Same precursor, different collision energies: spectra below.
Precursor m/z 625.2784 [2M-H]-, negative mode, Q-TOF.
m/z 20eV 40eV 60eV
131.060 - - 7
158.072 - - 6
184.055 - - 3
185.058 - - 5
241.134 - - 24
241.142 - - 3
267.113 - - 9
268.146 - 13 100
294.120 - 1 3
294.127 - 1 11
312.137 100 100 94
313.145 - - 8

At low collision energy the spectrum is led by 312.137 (C17H18N3O3-); at high energy, 268.146 (C16H18N3O-) takes over.
Question: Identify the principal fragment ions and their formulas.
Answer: 312.137 C17H18N3O3-; 294.127 C17H16N3O2-; 268.146 C16H18N3O-; 241.134 C15H17N2O-
Question: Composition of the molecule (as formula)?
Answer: C17H19N3O3
Question: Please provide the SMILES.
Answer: O=C(O)C1CCCC(C(=O)Nc2cnn(-c3ccccc3)c2)C1
